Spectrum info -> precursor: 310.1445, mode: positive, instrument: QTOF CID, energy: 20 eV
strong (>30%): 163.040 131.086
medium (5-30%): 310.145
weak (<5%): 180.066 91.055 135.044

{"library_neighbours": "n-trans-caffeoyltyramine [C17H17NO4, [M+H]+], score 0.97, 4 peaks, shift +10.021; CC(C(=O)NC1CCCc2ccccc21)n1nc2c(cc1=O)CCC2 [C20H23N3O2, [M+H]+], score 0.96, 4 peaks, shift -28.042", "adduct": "[M+H]+", "neutral_mass": "309.1365", "candidate_formulas": "C13H25Cl2N3O (-0.8 ppm), C19H19NO3 (+2.4 ppm), C17H16FN5 (-5.7 ppm); 30 CHNOPSFCl formulas within 10 ppm", "formula": "C19H19NO3", "precursor_ion": "C19H20NO3+", "rdbe": "11", "smiles": "c1ccccc1C(NC(=O)c1ccc(C(=O)OC)cc1)C1CC1"}
